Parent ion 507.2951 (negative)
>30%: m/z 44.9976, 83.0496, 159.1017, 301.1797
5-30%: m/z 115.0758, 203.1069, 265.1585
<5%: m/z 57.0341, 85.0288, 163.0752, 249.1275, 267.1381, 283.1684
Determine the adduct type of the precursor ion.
[M+HCOO]-
Enter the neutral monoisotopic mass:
462.2981
Molecular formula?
C27H42O6
Formula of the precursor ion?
C28H43O8-
Chemical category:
Lipids and lipid-like molecules / Steroids and steroid derivatives
NPClassifier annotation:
Terpenoids; Steroids; Ecdysteroids
Best-matching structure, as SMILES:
C1C(O)C(O)CC2C(=O)CC3=C(CCC4(C)C3=CCC4C(C)(O)C(O)CCC(C)(C)O)C12C
Name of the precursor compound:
Podecdysone B
MS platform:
Orbitrap ID-X
CE:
60% (normalized)
